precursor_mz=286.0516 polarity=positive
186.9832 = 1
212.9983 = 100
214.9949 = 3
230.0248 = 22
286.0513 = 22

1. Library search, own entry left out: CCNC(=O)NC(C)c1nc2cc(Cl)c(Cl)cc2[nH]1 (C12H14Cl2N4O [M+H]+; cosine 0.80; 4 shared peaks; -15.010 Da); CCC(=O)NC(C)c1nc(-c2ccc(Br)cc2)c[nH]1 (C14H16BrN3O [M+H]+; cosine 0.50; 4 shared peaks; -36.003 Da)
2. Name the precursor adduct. [M+H]+
3. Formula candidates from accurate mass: C12H13Cl2N3O (+2.7 ppm), C12H8N5O2P (+9.7 ppm), C6H11F4NO7 (-10.0 ppm); 46 CHNOPSFCl formulas within 10 ppm
4. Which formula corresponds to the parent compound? C12H13Cl2N3O
5. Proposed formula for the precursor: C12H14Cl2N3O+
6. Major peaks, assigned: 230.0248 C9H10Cl2N3+, 212.9983 C9H7Cl2N2+
7. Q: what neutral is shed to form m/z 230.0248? C3H4O
8. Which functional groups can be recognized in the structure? amide, benzene ring, imidazole, aryl chloride
9. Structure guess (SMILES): N(C(=O)CC)C(C)c1nc2cc(Cl)c(Cl)cc2[nH]1
10. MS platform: Bruker timsTOF Pro 2
11. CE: 20 eV
12. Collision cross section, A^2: 165.4
